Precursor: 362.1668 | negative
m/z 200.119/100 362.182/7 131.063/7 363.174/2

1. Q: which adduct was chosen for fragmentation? [M-H]-
2. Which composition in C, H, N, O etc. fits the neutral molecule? C22H22FN3O
3. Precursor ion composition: C22H21FN3O-
4. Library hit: 2-{1-[2-(4-fluorophenyl)cyclopropanecarbonyl]piperidin-3-yl}-1H-1,3-benzodiazole
5. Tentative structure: O=C(C1CC1c1ccc(F)cc1)N1CCCC(c2nc3ccccc3[nH]2)C1
6. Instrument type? Bruker timsTOF Pro 2
7. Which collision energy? 40 eV
8. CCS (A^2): 210.3
